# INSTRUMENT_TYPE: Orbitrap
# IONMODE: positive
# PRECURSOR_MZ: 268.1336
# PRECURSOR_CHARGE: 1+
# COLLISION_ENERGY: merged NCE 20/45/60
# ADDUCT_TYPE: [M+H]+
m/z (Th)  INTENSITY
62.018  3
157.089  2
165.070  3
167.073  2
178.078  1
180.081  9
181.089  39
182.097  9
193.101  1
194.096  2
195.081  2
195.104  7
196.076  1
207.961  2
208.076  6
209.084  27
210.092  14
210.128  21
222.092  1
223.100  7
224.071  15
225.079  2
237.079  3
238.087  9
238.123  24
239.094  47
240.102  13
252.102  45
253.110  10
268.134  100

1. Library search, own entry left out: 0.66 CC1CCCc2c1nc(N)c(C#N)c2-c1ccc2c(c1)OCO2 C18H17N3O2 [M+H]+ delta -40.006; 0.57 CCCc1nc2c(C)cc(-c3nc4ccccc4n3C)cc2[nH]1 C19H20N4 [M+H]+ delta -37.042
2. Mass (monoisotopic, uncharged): 267.1259
3. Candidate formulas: C9H19ClFN5O (+0.4 ppm), C10H17N7S (-1.1 ppm), C17H17NO2 (+1.5 ppm), C12H20F3NS (-2.0 ppm), C11H23Cl2N3 (-2.2 ppm); 10 CHNOPSFCl formulas within 5 ppm
4. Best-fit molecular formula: C17H17NO2
5. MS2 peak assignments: 252.102 C16H14NO2+; 239.094 C15H13NO2+; 238.123 C16H16NO+; 224.071 C14H10NO2+; 210.128 C15H16N+; 210.092 C14H12NO+; 209.084 C14H11NO+; 181.089 C13H11N+
6. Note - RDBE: 10
7. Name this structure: HLY78
8. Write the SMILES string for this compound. CCc1cccc2c1N(C)Cc1cc3c(cc1-2)OCO3
